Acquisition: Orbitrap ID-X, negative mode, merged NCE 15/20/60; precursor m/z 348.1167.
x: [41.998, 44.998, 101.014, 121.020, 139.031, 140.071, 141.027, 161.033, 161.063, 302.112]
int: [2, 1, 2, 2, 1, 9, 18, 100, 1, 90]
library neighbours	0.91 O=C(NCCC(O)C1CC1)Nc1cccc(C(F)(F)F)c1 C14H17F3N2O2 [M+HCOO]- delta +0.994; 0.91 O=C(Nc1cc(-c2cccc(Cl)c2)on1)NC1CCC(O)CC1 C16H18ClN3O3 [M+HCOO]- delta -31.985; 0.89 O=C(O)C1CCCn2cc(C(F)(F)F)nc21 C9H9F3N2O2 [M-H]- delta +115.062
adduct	[M+HCOO]-
candidate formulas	C10H23ClFN3O2S (+0.5 ppm), C8H19F2N5O3S (+2.7 ppm), C13H16F3N3O2 (-3.2 ppm); 18 CHNOPSFCl formulas within 5 ppm
formula	C13H16F3N3O2
fragments	302.112 C13H15F3N3O2-; 161.033 C6H4F3N2-; 141.027 C6H3F2N2-
diagnostic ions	41.998 = cyanate
smiles	O=C(Nc1ccc(C(F)(F)F)nc1)NC1(CO)CCCC1
